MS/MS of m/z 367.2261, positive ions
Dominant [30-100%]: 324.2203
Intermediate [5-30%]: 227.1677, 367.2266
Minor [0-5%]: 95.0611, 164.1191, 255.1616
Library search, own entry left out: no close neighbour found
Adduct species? [M+H]+
Monoisotopic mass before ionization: 366.2180
Suggest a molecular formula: C17H27FN6O2
Determine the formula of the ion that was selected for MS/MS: C17H28FN6O2+
Fragment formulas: 324.2203 C16H27FN5O+; 227.1677 C11H20FN4+
Neutral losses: CHNO (isocyanic acid) to 324.2203
Structure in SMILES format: CN(CC1CC(F)CN1Cc1nccn1C)C(=O)C1CCCN1C(N)=O
MS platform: Bruker timsTOF Pro 2
Which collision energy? 20 eV
CCS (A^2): 177.5
